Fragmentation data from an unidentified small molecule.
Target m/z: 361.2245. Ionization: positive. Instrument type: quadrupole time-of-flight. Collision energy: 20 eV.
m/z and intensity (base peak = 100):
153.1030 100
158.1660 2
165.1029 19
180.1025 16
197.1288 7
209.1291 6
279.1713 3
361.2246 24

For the [M+H]+ case the neutral comes to 361.2245 - 1.0073 = 360.2172 Da.
Formula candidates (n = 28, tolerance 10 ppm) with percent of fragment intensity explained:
C12H28N10OS +1.1 ppm, 100%
C19H28N4O3 +3.0 ppm, 100%
C14H29ClN8O +5.4 ppm, 100%
C13H29N8O2P +5.9 ppm, 100%
C12H25FN10O2 +7.3 ppm, 100%
Equal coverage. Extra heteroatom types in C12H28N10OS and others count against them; C19H28N4O3 stands (+3.0 ppm, RDBE 8).
Proposed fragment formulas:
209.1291 C11H17N2O2+, loss of C8H12N2O
197.1288 C10H17N2O2+, loss of C9H12N2O
180.1025 C10H14NO2+, loss of C9H15N3O
165.1029 C9H13N2O+, loss of C10H16N2O2
153.1030 C8H13N2O+, loss of C11H16N2O2
Fragment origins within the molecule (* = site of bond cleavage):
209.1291 *CNC(=O)N1CC2CC3CC2C1C3OC
197.1288 *NC(=O)N1CC2CC3CC2C1C3OC
180.1025 *C(=O)N1CC2CC3CC2C1C3OC
165.1029 *CC1CCOC1c1ccnn1C
With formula C19H28N4O3, the structure that explains the spectrum is n1(C)nccc1C1OCCC1CNC(=O)N1CC2CC3CC2C1C3OC.
